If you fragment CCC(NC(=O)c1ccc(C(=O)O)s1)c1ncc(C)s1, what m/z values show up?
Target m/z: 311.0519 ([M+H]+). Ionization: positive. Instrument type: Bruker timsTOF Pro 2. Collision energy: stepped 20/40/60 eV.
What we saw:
S (over 30%)	140.0532 [C7H10NS+]
M (5 to 30%)	73.0107 112.0219 [C5H6NS+] 142.0497
W (up to 5%)	110.9904 [C5H3OS+] 154.9800 [C6H3O3S+] 311.0522 [C13H15N2O3S2+]
CCS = 171.4
